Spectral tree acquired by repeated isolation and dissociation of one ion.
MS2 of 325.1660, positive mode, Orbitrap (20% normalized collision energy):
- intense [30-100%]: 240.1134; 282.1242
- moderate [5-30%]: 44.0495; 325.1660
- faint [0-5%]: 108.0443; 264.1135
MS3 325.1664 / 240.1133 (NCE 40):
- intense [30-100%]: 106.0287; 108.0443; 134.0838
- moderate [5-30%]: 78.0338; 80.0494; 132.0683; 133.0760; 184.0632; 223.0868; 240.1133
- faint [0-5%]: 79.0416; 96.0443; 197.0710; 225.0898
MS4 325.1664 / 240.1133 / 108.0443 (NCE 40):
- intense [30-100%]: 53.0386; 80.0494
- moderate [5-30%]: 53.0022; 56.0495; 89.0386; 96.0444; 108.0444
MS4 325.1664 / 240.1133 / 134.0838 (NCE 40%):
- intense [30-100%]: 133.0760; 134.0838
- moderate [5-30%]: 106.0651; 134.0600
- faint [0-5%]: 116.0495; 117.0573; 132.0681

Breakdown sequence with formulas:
C18H21N4O2+, minus C4H7NO gives C14H14N3O+, minus C8H8N2 gives C6H6NO+
C18H21N4O2+, minus C4H7NO gives C14H14N3O+, minus C6H4NO gives C8H10N2+
{"adduct": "[M+H]+", "formula": "C18H20N4O2", "smiles": "CC(N)CC(=O)Nc1ccc2c(c1)CCN2C(=O)c1cccnc1"}
